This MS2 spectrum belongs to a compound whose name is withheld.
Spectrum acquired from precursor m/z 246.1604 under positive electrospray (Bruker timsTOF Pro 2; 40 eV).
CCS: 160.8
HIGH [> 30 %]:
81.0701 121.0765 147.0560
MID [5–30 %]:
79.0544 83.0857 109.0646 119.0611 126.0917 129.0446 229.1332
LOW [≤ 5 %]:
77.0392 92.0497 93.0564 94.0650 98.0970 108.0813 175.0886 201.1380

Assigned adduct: [M+H]+. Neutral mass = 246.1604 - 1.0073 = 245.1531 Da.
Candidates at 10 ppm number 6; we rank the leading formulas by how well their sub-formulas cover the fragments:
C14H19N3O +1.3 ppm, 98%
C7H16FN9 +7.6 ppm, 70%
C11H20FN3O2 -3.4 ppm, 26%
C12H24NO2P -5.5 ppm, 26%
C13H24ClNO -6.2 ppm, 18%
Since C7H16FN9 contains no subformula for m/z 147.0560, and C14H19N3O yields C8H7N2O+, the latter is preferred.
On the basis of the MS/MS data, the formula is C14H19N3O (+1.3 ppm; 7 rings and double bonds).
Subformula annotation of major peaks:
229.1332 C14H17N2O+, loss of ammonia (H3N)
147.0560 C8H7N2O+, loss of C6H13N
129.0446 C8H5N2+, loss of C6H15NO
126.0917 C7H12NO+, loss of C7H8N2
121.0765 C7H9N2+, loss of C7H11NO
119.0611 C7H7N2+, loss of C7H13NO
81.0701 C6H9+, loss of C8H11N3O
The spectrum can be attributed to 3-{1H,2H,3H-pyrrolo[2,3-c]pyridine-1-carbonyl}cyclohexan-1-amine, C14H19N3O, NC1CCCC(C(=O)N2CCc3ccncc32)C1.
